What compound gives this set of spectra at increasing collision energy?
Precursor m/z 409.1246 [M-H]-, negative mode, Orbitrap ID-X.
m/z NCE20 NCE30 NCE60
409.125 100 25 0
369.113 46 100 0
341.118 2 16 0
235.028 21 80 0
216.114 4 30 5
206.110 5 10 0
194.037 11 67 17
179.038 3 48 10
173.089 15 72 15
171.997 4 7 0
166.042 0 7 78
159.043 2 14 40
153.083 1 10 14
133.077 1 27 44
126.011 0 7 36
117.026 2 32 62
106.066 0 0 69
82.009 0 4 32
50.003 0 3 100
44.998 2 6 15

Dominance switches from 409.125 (C19H20ClF2N4O2-) to 50.003 (C3N-) across the collision energy range.
{"fragments": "369.113 C19H18ClN4O2-; 341.118 C18H18ClN4O-; 235.028 C11H8ClN2O2-; 216.114 C12H14N3O-; 194.037 C8H5FN3O2-; 173.089 C8H11F2N2-; 166.042 C7H5FN3O-; 153.083 C8H10FN2-", "formula": "C19H21ClF2N4O2", "smiles": "CC(C)Cn1ncc(C(=O)NC2CCN(c3ccc(Cl)cc3)C2=O)c1C(F)F"}
